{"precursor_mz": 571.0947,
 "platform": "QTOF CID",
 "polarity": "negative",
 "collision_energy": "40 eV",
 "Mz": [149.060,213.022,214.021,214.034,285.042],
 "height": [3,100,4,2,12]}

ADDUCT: [2M-H]-
FORMULA: C12H14O6S
PRECURSOR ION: C24H27O12S2-
FRAGMENTS: 213.022 C9H9O4S-
NAME: 3-(3,4-dihydro-2H-1,5-benzodioxepine-7-sulfonyl)propanoic acid
SMILES: O=C(O)CCS(=O)(=O)c1ccc2c(c1)OCCCO2
